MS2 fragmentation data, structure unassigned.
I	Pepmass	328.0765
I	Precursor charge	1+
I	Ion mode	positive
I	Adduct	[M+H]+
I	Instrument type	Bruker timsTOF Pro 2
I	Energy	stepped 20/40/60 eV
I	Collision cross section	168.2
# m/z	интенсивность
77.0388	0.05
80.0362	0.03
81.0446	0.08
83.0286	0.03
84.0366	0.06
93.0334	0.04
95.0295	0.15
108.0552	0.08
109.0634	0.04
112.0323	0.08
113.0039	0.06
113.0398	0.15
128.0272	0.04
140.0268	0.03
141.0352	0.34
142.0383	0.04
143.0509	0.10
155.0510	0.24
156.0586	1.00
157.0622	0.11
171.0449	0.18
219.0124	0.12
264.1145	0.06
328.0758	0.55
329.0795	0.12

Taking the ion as [M+H]+, the neutral mass is 328.0765 - 1.0073 = 327.0692 Da.
Taking C13H14FN3O4S from the 77 candidates at 10 ppm (+1.0 ppm error, RDBE 8).
Fragments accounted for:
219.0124 C8H8FO4S+, loss of C5H7N3
155.0510 C8H8FO2+, loss of C5H7N3O2S
143.0509 C7H8FO2+, loss of C6H7N3O2S
141.0352 C7H6FO2+, loss of C6H9N3O2S
113.0398 C6H6FO+, loss of C7H9N3O3S
108.0552 C5H6N3+, loss of C8H9FO4S
95.0295 C6H4F+, loss of C7H11N3O4S
Result: 2-fluoro-4,5-dimethoxy-N-methyl-N-(pyrazin-2-yl)benzene-1-sulfonamide | C13H14FN3O4S | COc1cc(F)c(S(=O)(=O)N(C)c2cnccn2)cc1OC
